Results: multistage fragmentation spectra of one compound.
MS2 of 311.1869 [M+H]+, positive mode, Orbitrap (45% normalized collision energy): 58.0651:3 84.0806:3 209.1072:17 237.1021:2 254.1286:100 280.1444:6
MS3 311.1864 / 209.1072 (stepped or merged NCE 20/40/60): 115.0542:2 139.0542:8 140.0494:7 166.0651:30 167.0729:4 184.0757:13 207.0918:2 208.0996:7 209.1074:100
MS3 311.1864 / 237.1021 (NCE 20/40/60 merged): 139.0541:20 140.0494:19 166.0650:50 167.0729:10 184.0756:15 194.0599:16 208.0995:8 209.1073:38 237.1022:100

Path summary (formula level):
C18H23N4O+, minus C4H10N2O gives C14H13N2+
C18H23N4O+, minus C3H10N2 gives C15H13N2O+
Q: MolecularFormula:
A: C18H22N4O
Q: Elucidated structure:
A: Cc1ccccc1-c1cc(N2CCN(C)CC2)ncc1C(N)=O
